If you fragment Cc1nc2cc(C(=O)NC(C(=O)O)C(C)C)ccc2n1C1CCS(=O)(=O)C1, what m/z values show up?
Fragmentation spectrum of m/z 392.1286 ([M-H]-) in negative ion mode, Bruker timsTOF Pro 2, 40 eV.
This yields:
130.053: 560 <C8H6N2-> / 131.061: 320 <C8H7N2-> / 186.068: 136 <C10H8N3O-> / 214.098: 194 <C12H12N3O-> / 228.114: 471 <C13H14N3O-> / 230.130: 1000 <C13H16N3O-> / 249.070: 638 <C12H13N2O2S-> / 348.136: 196 <C17H22N3O3S->
Ion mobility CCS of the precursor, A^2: 211.0
